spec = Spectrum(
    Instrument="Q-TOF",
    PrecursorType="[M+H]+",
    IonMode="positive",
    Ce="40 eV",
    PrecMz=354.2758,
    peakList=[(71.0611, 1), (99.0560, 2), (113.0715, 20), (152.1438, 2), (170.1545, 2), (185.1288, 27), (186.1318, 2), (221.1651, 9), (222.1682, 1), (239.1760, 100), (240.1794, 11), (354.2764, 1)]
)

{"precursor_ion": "C19H36N3O3+", "formula": "C19H35N3O3", "rdbe": "4", "smiles": "CC1(C)COCCN1CCNC(=O)N1CCC(O)C(C2CCCC2)C1"}
